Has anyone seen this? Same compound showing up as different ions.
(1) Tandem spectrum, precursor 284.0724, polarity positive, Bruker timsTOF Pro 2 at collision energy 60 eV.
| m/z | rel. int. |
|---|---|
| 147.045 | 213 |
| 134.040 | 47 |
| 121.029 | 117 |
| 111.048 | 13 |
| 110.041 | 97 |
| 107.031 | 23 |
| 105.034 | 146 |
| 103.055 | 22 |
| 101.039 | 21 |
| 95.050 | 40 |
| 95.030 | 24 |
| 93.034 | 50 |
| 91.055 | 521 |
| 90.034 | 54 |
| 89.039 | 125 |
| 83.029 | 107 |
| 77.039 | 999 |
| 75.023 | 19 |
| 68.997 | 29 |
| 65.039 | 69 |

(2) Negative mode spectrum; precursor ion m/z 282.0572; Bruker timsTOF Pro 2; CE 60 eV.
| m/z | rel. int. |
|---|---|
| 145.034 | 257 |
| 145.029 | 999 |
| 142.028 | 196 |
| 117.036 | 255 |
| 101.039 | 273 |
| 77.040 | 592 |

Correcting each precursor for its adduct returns 283.0651 from 284.0724 as [M+H]+, 283.0645 from 282.0572 as [M-H]-.
MolecularFormula: C16H10FNO3. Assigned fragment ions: from the [M-H]- precursor, 145.029 C9H5O2-, 142.028 C9H4NO-, 101.039 C8H5-, 77.040 C6H5-. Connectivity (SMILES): O=C(Nc1ccccc1F)c1cc(=O)c2ccccc2o1.
